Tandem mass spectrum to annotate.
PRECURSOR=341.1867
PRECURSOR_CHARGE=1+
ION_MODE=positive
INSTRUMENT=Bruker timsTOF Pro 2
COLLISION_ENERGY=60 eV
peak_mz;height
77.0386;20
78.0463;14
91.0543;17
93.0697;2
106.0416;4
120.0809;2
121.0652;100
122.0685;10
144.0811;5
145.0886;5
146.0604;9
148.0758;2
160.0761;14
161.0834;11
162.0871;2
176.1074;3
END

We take [M+H]+, so the intact neutral weighs 341.1867 - 1.0073 = 340.1794 Da.
At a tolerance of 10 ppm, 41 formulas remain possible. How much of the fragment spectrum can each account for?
C17H25FN2O4 -1.2 ppm, 93%
C20H24N2O3 +2.1 ppm, 93%
C13H21FN8O2 +6.7 ppm, 95%
C17H28N2O3S -7.8 ppm, 93%
C15H22F2N6O -8.5 ppm, 95%
Result: C20H24N2O3 (+2.1 ppm, RDBE 10). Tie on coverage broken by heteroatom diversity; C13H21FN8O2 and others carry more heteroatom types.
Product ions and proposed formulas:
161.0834 C10H11NO+, loss of C10H14NO2
160.0761 C10H10NO+, loss of C10H15NO2
146.0604 C9H8NO+, loss of C11H17NO2
121.0652 C8H9O+, loss of C12H16N2O2; methoxybenzyl
91.0543 C7H7+, loss of C13H18N2O3; benzyl/tropylium
78.0463 C6H6+, loss of C14H19N2O3
77.0386 C6H5+, loss of C14H20N2O3; phenyl
Substructures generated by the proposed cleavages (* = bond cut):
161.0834 *Nc1c(OC)ccc2c1CCC2
160.0761 *Nc1c(OC)ccc2c1CCC2
121.0652 *Cc1ccc(OC)cc1
91.0543 *Cc1ccc(*)cc1
The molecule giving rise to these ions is COc1ccc(CNC(=O)CNc2c(OC)ccc3c2CCC3)cc1 (C20H24N2O3).
